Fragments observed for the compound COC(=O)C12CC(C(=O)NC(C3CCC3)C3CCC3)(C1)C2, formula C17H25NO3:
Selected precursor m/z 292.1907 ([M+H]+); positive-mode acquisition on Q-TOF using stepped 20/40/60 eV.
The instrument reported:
67.055   3 C5H7+
77.039   6 C6H5+
79.055   18 C6H7+
81.070   47 C6H9+
93.034   4 C6H5O+
95.050   29 C6H7O+
95.086   2 C7H11+
97.065   12 C6H9O+
109.065   2 C7H9O+
110.061   5 C6H8NO+
123.118   4 C9H15+
125.060   17 C7H9O2+
138.056   29 C7H8NO2+
153.056   9 C8H9O3+
170.082   100 C8H12NO3+
292.191   42 C17H26NO3+
Collision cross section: 176.7
